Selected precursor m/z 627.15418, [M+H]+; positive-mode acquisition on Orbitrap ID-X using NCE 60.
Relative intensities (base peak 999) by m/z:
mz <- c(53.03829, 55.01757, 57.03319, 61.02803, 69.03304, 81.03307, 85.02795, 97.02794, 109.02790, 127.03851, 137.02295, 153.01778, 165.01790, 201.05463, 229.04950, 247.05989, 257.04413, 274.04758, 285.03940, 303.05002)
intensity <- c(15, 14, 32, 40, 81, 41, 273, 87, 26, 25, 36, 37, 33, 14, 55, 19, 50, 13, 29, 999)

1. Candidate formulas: C20H32ClF4N6O6PS (+0.4 ppm), C32H25F2N6O2PS (+0.6 ppm), C27H30O17 (-2.2 ppm), C31H30ClF2N4O2PS (-2.3 ppm), C20H27F5N4O13 (-4.1 ppm); 553 CHNOPSFCl formulas within 5 ppm
2. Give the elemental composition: C27H30O17
3. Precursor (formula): C27H31O17+
4. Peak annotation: 303.05002 C15H11O7+; 257.04413 C14H9O5+; 153.01778 C7H5O4+; 97.02794 C5H5O2+; 85.02795 C4H5O2+; 81.03307 C5H5O+; 69.03304 C4H5O+; 61.02803 C2H5O2+
5. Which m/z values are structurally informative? 153.01778 = flavonoid A-ring RDA ion (1,3A+)
6. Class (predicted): Phenylpropanoids and polyketides > Flavonoids
7. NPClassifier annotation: Shikimates and Phenylpropanoids / Flavonoids
8. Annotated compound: Quercetin 3-gentiobioside
9. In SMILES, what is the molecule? O=c1c(OC2OC(COC3OC(CO)C(O)C(O)C3O)C(O)C(O)C2O)c(-c2ccc(O)c(O)c2)oc2cc(O)cc(O)c12
10. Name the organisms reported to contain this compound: Vicia faba, Vachellia tortilis, Arnica viscosa and others
